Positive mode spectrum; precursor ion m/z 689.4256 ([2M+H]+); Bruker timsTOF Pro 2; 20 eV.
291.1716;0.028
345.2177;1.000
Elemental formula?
C20H28N2O3
Peak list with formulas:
345.2177 C20H29N2O3+
Which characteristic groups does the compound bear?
amide, tertiary amine, benzene ring, piperazine
Q: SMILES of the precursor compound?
O=C(c1ccccc1OCC1CC1)N1CCN(C2CCOCC2)CC1
